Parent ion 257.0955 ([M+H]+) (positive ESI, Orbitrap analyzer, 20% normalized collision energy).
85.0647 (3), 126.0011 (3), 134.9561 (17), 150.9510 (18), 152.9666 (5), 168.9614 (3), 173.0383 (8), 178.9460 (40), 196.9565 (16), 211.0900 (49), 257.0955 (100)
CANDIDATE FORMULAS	C11H16N2O3S (+0.2 ppm), C14H12F4 (+2.8 ppm), C6H17ClN6OS (+3.6 ppm), C8H17FN2O4S (-4.2 ppm); 13 CHNOPSFCl formulas within 5 ppm
FORMULA	C11H16N2O3S
FRAGMENTS	211.0900 C10H15N2OS+; 173.0383 C6H9N2O2S+
RDBE	5
SMILES	OC(=O)C(NC(=O)c1scnc1C)C(C)(C)C
